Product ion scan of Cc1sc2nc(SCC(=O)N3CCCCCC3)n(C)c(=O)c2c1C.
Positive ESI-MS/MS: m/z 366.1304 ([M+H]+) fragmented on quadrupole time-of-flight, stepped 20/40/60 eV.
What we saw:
mass 267.026; h 100 | mass 166.033; h 92 | mass 194.028; h 20 | mass 269.022; h 10 | mass 168.029; h 5 | mass 138.038; h 5 | mass 98.097; h 4 | mass 366.131; h 3 | mass 195.989; h 3
CCS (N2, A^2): 186.9
